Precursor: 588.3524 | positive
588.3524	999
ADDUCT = [M+H]+
FORMULA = C33H49NO8
PRECURSOR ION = C33H50NO8+
RDBE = 10
INSTRUMENT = Orbitrap ID-X
COLLISION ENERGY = NCE 20%
